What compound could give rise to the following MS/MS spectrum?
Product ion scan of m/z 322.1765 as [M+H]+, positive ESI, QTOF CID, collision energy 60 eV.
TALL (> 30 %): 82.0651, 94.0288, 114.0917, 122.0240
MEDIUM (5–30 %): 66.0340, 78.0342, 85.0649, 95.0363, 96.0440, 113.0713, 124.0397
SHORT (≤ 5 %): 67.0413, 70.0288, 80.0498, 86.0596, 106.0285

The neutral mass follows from [M+H]+ as 322.1765 - 1.0073 = 321.1692 Da.
We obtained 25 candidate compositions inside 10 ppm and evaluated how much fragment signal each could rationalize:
C9H23N9O2S -1.0 ppm, 55%
C16H23N3O4 +1.1 ppm, 87%
C9H20FN9O3 +5.9 ppm, 57%
C12H19N9O2 +9.5 ppm, 87%
Fragment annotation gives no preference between C16H23N3O4 and C12H19N9O2; C16H23N3O4 is the formula (+1.1 ppm, RDBE 7).
Formulas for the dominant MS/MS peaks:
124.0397 C6H6NO2+, loss of C10H18N2O2
122.0240 C6H4NO2+, loss of C10H20N2O2
114.0917 C6H12NO+, loss of C10H12N2O3
113.0713 C5H9N2O+, loss of C11H15NO3
96.0440 C5H6NO+, loss of C11H18N2O3
95.0363 C5H5NO+, loss of C11H19N2O3
94.0288 C5H4NO+, loss of C11H20N2O3
82.0651 C5H8N+, loss of C11H16N2O4
66.0340 C4H4N+, loss of C12H20N2O4
Parts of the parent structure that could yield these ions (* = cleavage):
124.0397 *Oc1ccc(C(*)=O)cn1
122.0240 *Oc1ccc(C(*)=O)cn1
114.0917 *N1CCCC1(*)COC
113.0713 *N1CCCC1(*)C(N)=O
Structure: COCC1(C(N)=O)CCCN1C(=O)c1ccc(OC(C)C)nc1 (C16H23N3O4).
